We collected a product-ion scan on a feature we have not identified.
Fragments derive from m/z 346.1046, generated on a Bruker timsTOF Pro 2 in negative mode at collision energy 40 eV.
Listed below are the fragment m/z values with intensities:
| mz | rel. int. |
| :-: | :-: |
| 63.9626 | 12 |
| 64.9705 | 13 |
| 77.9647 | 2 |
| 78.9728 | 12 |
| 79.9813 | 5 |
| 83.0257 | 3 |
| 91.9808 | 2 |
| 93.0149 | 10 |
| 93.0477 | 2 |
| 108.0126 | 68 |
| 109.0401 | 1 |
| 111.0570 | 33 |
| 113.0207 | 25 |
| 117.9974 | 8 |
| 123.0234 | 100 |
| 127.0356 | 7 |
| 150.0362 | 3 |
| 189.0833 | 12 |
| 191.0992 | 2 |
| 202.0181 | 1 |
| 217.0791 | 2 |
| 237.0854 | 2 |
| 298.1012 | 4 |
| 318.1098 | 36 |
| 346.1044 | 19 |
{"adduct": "[M-H]-", "fragments": "318.1098 C13H18F2N3O2S-; 123.0234 C2H7N2O2S-; 108.0126 C2H6NO2S-", "neutral_losses": "CO (carbon monoxide) to 318.1098", "formula": "C14H19F2N3O3S", "smiles": "CN(C)S(=O)(=O)NC1CCCN(Cc2ccc(F)cc2F)C1=O"}
